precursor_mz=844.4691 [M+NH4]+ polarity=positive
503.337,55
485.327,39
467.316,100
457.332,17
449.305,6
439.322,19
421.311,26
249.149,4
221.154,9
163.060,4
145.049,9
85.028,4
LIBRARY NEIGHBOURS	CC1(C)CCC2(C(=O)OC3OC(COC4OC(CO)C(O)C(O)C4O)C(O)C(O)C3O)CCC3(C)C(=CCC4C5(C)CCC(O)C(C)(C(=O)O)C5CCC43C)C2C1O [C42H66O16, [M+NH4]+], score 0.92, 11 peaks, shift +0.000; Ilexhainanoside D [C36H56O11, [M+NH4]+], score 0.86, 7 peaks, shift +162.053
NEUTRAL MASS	826.4351
FORMULA	C42H66O16
FRAGMENTS	503.337 C30H47O6+; 485.327 C30H45O5+; 467.316 C30H43O4+
CLASS	Terpene glycosides
SMILES	CC1CCC2(C(=O)OC3OC(COC4OC(CO)C(O)C(O)C4O)C(O)C(O)C3O)CCC3(C)C(=CCC4C5(C)CCC(O)C(C)(C(=O)O)C5CCC43C)C2C1(C)O
INSTRUMENT	Orbitrap ID-X
COLLISION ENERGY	NCE 20
